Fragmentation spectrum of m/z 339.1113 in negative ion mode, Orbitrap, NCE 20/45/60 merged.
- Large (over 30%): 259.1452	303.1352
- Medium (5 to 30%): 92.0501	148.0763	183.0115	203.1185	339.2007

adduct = [M+Cl]-
formula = C16H20N2O4
smiles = CCC(=O)Nc1cccc(C(=O)N2CCCC(C(=O)O)C2)c1
